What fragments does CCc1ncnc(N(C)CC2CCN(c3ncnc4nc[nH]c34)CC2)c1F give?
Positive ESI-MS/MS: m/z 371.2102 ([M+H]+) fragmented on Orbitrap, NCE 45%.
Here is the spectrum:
strong (>30%): 216.1245
medium (5-30%): 108.0439 148.0615 162.0771 188.0930
weak (<5%): 136.0615 168.0934 174.0774
